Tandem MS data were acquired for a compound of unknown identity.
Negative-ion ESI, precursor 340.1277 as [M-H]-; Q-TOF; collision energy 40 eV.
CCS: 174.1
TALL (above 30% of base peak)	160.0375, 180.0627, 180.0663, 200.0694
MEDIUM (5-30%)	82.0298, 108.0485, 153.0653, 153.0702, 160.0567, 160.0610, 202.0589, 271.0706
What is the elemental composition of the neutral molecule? C16H18F3N3O2. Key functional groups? amide, lactam, aniline nitrogen, benzene ring, piperazine, trifluoromethyl. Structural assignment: O=C1CCC(C(=O)N2CCN(c3ccc(C(F)(F)F)cc3)CC2)N1. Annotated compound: 5-{4-[4-(trifluoromethyl)phenyl]piperazine-1-carbonyl}pyrrolidin-2-one.
